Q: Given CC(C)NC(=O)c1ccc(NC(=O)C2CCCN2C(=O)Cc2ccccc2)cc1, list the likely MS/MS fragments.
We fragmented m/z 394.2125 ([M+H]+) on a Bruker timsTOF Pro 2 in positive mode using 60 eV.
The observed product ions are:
- INTENSE [>30%]: 70.0661; 91.0551
- MODERATE [5-30%]: 120.0449
